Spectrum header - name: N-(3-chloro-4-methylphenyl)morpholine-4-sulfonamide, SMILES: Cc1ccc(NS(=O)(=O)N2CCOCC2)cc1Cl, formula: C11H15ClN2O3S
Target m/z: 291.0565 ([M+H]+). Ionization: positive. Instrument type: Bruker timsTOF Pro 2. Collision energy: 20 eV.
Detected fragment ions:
mz;Rel. Int.;Ion
86.0605;169;C4H8NO+
140.0266;999;C7H7ClN+
141.0342;926;
146.0836;70;
156.0215;92;
191.1178;234;
203.9871;140;C7H7ClNO2S+
227.0945;235;
